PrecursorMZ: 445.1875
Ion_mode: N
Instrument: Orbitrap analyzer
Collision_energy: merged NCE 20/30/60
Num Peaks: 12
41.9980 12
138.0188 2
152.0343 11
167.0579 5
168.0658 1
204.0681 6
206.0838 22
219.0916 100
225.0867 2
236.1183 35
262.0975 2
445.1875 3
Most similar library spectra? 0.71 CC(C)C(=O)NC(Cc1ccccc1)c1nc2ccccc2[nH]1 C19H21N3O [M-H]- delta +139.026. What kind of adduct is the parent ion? [M-H]-. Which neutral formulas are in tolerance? C15H24F2N10O4 (-0.5 ppm), C25H26N4O4 (-1.4 ppm), C10H27F5N10O2S (-2.6 ppm); 88 CHNOPSFCl formulas within 5 ppm. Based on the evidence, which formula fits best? C25H26N4O4. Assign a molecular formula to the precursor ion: C25H25N4O4-. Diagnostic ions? 41.9980 = cyanate. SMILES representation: COc1cc(NC(=O)NCC(c2cccnc2)c2c[nH]c3ccccc23)cc(OC)c1OC. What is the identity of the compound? 1-[2-(1H-INDOL-3-YL)-2-(PYRIDIN-3-YL)ETHYL]-3-(3,4,5-TRIMETHOXYPHENYL)UREA.
